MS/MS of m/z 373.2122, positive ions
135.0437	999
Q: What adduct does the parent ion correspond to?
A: [M+H]+
Q: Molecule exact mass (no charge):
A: 372.2049
Q: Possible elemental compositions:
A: C21H28N2O4 (0.0 ppm), C14H34ClN4O3P (-2.1 ppm), C16H31F3N2O2S (-2.4 ppm), C14H25F5N6 (-3.1 ppm), C11H29FN8O3S (-4.9 ppm); 30 CHNOPSFCl formulas within 5 ppm
Q: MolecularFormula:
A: C21H28N2O4
Q: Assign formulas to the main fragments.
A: 135.0437 C8H7O2+
Q: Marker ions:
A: 135.0437 = methylenedioxybenzyl or methoxybenzoyl
Q: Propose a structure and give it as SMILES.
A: C(=O)(C1CCN(C)C(=O)C1)N(Cc1ccc2c(c1)OCO2)C1CCCCC1
Q: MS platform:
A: Orbitrap ID-X
Q: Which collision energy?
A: NCE 20
